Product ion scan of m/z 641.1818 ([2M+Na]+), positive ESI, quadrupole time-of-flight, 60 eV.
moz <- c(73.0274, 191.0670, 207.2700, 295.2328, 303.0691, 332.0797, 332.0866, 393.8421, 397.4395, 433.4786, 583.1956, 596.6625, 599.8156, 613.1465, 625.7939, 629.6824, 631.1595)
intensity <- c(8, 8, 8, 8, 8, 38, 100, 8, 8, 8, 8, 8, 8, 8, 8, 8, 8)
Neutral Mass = 309.0947
Formula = C14H16FN3O2S
Precursor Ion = C28H32F2N6NaO4S2+
Smiles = CC(C)n1cnc(S(=O)(=O)N2CCc3c(F)cccc32)c1
Name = 4-fluoro-1-{[1-(propan-2-yl)-1H-imidazol-4-yl]sulfonyl}-2,3-dihydro-1H-indole
